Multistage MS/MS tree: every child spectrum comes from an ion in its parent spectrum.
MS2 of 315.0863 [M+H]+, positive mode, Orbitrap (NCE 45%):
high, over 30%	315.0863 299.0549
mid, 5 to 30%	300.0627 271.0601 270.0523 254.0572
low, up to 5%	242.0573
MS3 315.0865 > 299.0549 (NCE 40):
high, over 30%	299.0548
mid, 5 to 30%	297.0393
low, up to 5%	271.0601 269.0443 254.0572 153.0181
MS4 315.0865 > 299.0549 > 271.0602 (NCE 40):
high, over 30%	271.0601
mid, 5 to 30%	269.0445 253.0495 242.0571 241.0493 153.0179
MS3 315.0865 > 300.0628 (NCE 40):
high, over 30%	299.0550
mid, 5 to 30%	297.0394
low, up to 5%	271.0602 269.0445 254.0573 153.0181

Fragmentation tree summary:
C17H15O6+ -(CH4)-> C16H11O6+ -(CO)-> C15H11O5+
C17H15O6+ -(CH3)-> C16H12O6+
- Provide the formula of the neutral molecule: C17H14O6
- Which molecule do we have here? Velutin
- Assigned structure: COc1cc(O)c2c(=O)cc(-c3ccc(O)c(OC)c3)oc2c1
